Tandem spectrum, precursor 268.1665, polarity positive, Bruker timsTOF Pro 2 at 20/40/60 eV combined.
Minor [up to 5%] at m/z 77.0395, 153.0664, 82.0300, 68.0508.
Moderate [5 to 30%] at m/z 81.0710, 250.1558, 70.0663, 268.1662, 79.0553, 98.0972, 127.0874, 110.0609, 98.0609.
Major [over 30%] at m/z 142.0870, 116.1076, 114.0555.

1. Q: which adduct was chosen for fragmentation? [M+H]+
2. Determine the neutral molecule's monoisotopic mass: 267.1583
3. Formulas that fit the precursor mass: C10H22FN3O4 (-0.8 ppm), C13H21N3O3 (+3.5 ppm), C11H18FN7 (-5.8 ppm), C7H22N7O2P (+7.4 ppm), C10H25N3O3S (-9.1 ppm); 10 CHNOPSFCl formulas within 10 ppm
4. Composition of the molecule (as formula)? C13H21N3O3
5. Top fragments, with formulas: 250.1558 C13H20N3O2+, 142.0870 C7H12NO2+, 116.1076 C6H14NO+, 114.0555 C5H8NO2+, 98.0972 C6H12N+, 81.0710 C6H9+, 79.0553 C6H7+, 70.0663 C4H8N+
6. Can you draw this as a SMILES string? Cc1cc(CCNC(=O)N2CCCC2CCO)on1
7. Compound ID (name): 2-(2-hydroxyethyl)-N-[2-(3-methyl-1,2-oxazol-5-yl)ethyl]pyrrolidine-1-carboxamide
